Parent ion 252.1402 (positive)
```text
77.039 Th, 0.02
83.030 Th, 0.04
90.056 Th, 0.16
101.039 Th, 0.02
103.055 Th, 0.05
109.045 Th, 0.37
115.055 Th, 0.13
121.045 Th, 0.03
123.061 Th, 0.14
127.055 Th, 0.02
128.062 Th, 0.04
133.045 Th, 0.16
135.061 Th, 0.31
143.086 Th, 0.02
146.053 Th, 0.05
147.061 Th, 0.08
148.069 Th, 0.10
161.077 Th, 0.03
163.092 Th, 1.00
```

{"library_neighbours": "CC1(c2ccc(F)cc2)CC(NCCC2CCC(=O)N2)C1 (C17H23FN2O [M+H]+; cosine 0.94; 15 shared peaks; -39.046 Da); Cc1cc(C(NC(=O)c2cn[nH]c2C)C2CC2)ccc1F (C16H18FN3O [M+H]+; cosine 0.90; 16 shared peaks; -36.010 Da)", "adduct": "[M+H]+", "formula": "C14H18FNO2", "name": "N-(5-fluoro-2-methyl-1,2,3,4-tetrahydronaphthalen-1-yl)-2-methoxyacetamide", "smiles": "c1cc(F)c2c(c1)C(NC(=O)COC)C(C)CC2", "instrument": "Bruker timsTOF Pro 2", "collision_energy": "stepped 20/40/60 eV", "ccs": "234.0"}
